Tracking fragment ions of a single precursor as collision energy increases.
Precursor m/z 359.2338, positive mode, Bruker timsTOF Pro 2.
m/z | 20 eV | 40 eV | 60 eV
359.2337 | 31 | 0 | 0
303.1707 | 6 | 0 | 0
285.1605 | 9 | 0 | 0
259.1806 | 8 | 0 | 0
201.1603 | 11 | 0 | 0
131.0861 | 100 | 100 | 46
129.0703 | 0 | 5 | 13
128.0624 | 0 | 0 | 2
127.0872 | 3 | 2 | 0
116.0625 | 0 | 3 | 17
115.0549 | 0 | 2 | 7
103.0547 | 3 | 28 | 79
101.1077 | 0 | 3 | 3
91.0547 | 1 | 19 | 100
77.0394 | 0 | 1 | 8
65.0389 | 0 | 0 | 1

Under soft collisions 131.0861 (C10H11+) leads; under hard collisions 91.0547 (C7H7+) leads.
What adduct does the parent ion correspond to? [M+H]+
Best-fit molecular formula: C21H30N2O3
Can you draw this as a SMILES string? CC(C)COC(=O)N1CCCN(C(=O)C2(c3ccccc3)CCC2)CC1
